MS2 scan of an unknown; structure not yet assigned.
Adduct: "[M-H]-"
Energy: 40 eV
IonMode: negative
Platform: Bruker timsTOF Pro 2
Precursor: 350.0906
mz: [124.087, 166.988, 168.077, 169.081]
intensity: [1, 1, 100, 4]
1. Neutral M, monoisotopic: 351.0986
2. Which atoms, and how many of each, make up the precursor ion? C16H17ClN3O4-
3. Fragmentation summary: 168.077 C7H10N3O2-
4. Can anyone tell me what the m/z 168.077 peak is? C7H10N3O2-
5. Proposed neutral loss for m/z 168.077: C9H7ClO2
6. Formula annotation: C16H18ClN3O4
7. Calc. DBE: 9
8. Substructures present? amide; methoxy; benzene ring; piperidine; aryl chloride
9. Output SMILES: O=c1[nH]nc(C2CCCN(C(=O)Cc3cc(Cl)ccc3OC)C2)o1
10. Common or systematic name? 5-{1-[2-(5-chloro-2-methoxyphenyl)acetyl]piperidin-3-yl}-2,3-dihydro-1,3,4-oxadiazol-2-one
